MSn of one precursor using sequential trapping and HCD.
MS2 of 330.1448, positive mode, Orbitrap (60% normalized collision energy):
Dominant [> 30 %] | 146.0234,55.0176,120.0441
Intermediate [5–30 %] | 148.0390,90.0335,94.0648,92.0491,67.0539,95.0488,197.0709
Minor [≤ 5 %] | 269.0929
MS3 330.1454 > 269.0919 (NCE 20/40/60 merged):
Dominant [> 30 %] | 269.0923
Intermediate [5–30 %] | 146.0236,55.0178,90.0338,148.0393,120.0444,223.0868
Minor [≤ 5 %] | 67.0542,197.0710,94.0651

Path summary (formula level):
C17H20N3O4+ -(C2H7NO)-> C15H13N2O3+
1. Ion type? [M+H]+
2. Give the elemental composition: C17H19N3O4
3. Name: N-{2-[methoxy(methyl)carbamoyl]phenyl}-4,5,6,7-tetrahydro-1,2-benzoxazole-3-carboxamide
4. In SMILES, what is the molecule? CON(C)C(=O)c1ccccc1NC(=O)c1noc2c1CCCC2
